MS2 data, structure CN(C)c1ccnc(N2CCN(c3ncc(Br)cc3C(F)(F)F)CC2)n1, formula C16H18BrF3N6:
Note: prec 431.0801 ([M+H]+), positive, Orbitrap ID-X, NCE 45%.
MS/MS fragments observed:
strong (>30%): 165.113 266.974
medium (5-30%): 191.129 246.967
weak (<5%): 189.113 431.081
